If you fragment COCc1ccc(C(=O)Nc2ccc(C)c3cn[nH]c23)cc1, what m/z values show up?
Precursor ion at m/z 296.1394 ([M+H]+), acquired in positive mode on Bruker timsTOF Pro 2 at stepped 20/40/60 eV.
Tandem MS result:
77.039 10 C6H5+, 89.039 27 C7H5+, 103.055 3 C8H7+, 104.050 25 C7H6N+, 119.049 2 C8H7O+, 121.065 2 C8H9O+, 131.061 6 C8H7N2+, 149.060 27 C9H9O2+, 219.092 5, 246.102 4 C16H12N3+, 247.111 14 C16H13N3+, 278.129 100 C17H16N3O+, 296.140 7 C17H18N3O2+
Ion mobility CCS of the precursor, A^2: 172.4
